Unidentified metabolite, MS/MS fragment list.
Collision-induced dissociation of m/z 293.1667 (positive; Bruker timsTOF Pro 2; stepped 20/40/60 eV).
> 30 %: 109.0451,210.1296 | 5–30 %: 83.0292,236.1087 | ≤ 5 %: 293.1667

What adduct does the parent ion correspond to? [M+H]+
What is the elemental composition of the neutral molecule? C16H21FN2O2
SMILES: c1ccc(CN(CC2CCCO2)C(=O)NC2CC2)cc1F
